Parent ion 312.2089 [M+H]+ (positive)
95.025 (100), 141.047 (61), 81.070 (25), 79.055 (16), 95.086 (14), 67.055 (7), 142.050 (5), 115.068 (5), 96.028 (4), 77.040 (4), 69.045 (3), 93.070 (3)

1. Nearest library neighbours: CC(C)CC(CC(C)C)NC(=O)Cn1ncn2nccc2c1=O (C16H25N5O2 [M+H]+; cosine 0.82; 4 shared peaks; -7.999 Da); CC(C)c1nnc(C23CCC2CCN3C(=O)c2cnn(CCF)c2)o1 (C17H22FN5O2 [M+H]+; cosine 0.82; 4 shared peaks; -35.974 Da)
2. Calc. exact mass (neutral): 311.2009
3. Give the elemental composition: C16H26FN3O2
4. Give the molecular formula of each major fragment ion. 141.047 C6H6FN2O+; 115.068 C5H8FN2+; 95.086 C7H11+; 81.070 C6H9+; 79.055 C6H7+; 67.055 C5H7+
5. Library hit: 1-(2-fluoroethyl)-N-{1-[1-(hydroxymethyl)cyclopentyl]-2-methylpropyl}-1H-pyrazole-4-carboxamide
6. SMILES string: CC(C)C(NC(=O)c1cnn(CCF)c1)C1(CO)CCCC1
7. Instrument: Bruker timsTOF Pro 2
8. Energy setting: 60 eV
9. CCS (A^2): 176.4
